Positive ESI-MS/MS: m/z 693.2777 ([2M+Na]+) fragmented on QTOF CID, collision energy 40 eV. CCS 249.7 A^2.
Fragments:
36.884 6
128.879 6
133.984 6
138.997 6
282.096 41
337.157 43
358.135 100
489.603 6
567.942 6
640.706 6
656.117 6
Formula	C17H19F2N3O2
Precursor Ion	C34H38F4N6NaO4+
